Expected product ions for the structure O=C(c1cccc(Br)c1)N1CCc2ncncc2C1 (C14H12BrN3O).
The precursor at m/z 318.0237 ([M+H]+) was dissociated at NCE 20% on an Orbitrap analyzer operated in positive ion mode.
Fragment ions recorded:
+++ (> 30 %): 318.0231 [C14H13BrN3O+]
++ (5–30 %): 182.9438 [C7H4BrO+], 107.0601 [C6H7N2+]
+ (≤ 5 %): 137.0706, 119.0601 [C7H7N2+]
